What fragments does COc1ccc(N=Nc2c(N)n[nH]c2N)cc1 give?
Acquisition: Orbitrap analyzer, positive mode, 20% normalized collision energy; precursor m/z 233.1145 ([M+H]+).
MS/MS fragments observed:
Abundant (30-100%): m/z 233.115
Less abundant (5-30%): m/z 122.060 123.068 135.055 174.066 216.088
Low abundance (0-5%): m/z 70.040
